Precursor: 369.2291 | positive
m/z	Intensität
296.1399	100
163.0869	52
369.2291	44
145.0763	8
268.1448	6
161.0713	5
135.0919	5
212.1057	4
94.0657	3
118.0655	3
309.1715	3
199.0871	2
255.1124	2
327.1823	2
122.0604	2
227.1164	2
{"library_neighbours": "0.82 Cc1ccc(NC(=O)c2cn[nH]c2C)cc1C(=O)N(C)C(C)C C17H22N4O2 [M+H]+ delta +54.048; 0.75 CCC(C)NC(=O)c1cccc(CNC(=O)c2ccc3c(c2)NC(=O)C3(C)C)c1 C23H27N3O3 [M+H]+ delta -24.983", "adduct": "[M+H]+", "neutral_mass": "368.2212", "formula": "C21H28N4O2", "rdbe": "10", "groups": "amide, benzene ring, pyrimidine", "smiles": "N(C)(C(=O)c1cc(NC(=O)c2cnc(C)nc2C(C)C)ccc1C)C(C)C", "name": "2-methyl-N-{4-methyl-3-[methyl(propan-2-yl)carbamoyl]phenyl}-4-(propan-2-yl)pyrimidine-5-carboxamide", "instrument": "Bruker timsTOF Pro 2", "collision_energy": "20/40/60 eV combined", "ccs": "187.2"}
